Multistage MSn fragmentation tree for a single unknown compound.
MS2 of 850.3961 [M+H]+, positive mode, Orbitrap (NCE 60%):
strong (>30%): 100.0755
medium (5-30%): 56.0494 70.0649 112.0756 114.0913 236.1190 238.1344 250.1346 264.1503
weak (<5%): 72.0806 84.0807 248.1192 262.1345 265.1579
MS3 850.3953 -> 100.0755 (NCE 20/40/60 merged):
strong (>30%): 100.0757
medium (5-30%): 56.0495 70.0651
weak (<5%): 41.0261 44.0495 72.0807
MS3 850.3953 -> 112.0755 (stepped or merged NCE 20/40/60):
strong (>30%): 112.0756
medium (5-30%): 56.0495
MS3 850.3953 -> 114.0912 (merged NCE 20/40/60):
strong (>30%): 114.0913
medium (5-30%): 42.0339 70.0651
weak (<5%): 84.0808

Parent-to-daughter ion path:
C46H56N7O7S+ -(C41H46N6O6S)-> C5H10NO+
C46H56N7O7S+ -(C40H46N6O6S)-> C6H10NO+
C46H56N7O7S+ -(C40H44N6O6S)-> C6H12NO+
Q: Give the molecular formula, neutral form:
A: C46H55N7O7S
Q: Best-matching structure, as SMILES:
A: Cc1nn(C)c(COc2ccc(N3CCN(S(=O)(=O)N(C)C)CC3)cc2)c1-c1cccc2c(CCCOc3cccc4ccccc34)c(C(=O)O)n(CCN3CCOCC3)c12
